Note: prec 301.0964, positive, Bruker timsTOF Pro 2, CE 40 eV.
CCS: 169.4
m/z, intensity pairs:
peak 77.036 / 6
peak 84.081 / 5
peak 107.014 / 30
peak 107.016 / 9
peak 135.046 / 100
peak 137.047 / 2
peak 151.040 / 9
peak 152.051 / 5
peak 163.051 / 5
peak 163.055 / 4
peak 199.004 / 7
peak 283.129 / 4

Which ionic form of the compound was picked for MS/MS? [M+K]+
Can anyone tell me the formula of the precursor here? C14H18KN2O3+
Fragment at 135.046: C8H7O2+
Precursor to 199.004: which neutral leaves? C5H12NO
Suggest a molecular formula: C14H18N2O3
Degree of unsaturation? 7
Q: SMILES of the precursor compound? CN(CC(N)=O)C(=O)c1cc2c(cc1O)CCCC2
Give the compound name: 2-[1-(3-hydroxy-5,6,7,8-tetrahydronaphthalen-2-yl)-N-methylformamido]acetamide
